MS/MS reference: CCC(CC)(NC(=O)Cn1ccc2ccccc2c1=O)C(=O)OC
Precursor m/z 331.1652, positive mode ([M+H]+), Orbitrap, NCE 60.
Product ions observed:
	128.0494; 164 (C9H6N+)
	146.0600; 1000 (C9H8NO+)
	158.0600; 978 (C10H8NO+)
	186.0552; 22 (C11H8NO2+)
